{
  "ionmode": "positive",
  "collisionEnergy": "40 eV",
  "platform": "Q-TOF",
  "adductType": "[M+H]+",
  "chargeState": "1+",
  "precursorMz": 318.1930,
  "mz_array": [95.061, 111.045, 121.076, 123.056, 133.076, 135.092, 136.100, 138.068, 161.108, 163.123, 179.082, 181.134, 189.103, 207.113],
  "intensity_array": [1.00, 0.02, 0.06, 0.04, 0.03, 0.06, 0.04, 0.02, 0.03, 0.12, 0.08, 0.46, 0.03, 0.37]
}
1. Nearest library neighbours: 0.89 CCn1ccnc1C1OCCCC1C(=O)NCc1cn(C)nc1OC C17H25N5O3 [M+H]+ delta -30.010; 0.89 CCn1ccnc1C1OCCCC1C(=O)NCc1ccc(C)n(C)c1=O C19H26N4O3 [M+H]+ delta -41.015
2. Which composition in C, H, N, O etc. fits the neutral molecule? C16H23N5O2
3. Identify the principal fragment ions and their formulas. 207.113 C11H15N2O2+, 181.134 C10H17N2O+, 179.082 C9H11N2O2+, 163.123 C10H15N2+, 136.100 C8H12N2+, 135.092 C8H11N2+, 121.076 C7H9N2+, 95.061 C5H7N2+
4. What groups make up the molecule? amide, imidazole
5. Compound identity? (2R,3R)-2-(1-ethyl-1H-imidazol-2-yl)-N-[(1-methyl-1H-imidazol-5-yl)methyl]oxane-3-carboxamide
6. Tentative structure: c1ncn(C)c1CNC(=O)C1CCCOC1c1nccn1CC
